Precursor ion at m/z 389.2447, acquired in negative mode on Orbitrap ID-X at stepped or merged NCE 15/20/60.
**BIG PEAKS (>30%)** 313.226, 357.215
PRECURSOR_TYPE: [M-H]-. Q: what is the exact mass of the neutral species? 390.2519. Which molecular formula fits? C22H34N2O4. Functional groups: ester, amide, methoxy, benzene ring. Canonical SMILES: c1cc(C(C)(C)C)ccc1C(=O)NCCCC(=O)NC(CC(C)C)C(=O)OC.
